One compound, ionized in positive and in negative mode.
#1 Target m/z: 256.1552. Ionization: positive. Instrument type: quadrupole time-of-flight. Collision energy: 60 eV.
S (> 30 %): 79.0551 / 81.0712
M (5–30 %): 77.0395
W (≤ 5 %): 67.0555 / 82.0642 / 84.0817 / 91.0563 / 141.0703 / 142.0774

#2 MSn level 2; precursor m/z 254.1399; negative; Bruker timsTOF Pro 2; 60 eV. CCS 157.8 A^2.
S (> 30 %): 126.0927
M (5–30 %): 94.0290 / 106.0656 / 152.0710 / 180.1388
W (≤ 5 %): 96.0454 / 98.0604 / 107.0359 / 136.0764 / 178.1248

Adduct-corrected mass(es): 255.1479 from 256.1552 as [M+H]+; 255.1472 from 254.1399 as [M-H]-.
{"formula": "C13H21NO4", "fragments": "from the [M+H]+ precursor, 81.0712 C6H9+, 79.0551 C6H7+, 77.0395 C6H5+, 67.0555 C5H7+", "smiles": "O=C(O)C1CCCC(C(=O)NCC2(CO)CC2)C1"}
